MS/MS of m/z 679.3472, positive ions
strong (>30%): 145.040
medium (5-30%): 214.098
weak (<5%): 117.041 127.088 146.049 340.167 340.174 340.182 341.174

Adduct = [2M+H]+
Neutral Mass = 339.1695
Formula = C18H21N5O2
Precursor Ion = C36H43N10O4+
Groups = amide, methoxy, benzene ring, pyrrolidine, pyrazole
Smiles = COc1c(C2CCCN2C(=O)c2cccc3[nH]ncc23)c(C)nn1C
Instrument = Bruker timsTOF Pro 2
Collision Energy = 60 eV
Ccs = 252.7
